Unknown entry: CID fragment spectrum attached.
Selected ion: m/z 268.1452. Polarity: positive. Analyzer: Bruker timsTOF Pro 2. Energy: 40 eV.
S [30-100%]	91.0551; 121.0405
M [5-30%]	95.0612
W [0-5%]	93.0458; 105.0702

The [M+H]+ assignment implies a neutral mass of 268.1452 - 1.0073 = 267.1379 Da.
Formula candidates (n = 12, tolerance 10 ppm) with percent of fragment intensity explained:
C13H18FN3O2 -1.4 ppm, 100%
C16H17N3O +2.9 ppm, 100%
C14H22NO2P -3.3 ppm, 100%
Equal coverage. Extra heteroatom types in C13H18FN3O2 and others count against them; C16H17N3O stands (+2.9 ppm, RDBE 10).
Explained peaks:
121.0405 C6H5N2O+, loss of C10H13N
95.0612 C5H7N2+, loss of C11H11NO
91.0551 C7H7+, loss of C9H11N3O; benzyl/tropylium
Give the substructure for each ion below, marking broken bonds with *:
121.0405 *C(=O)Nc1ccncc1
95.0612 *Nc1ccncc1
91.0551 *C(*)c1ccccc1
Our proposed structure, CC1CN(C(=O)Nc2ccncc2)C1c1ccccc1, matches the formula C16H17N3O.
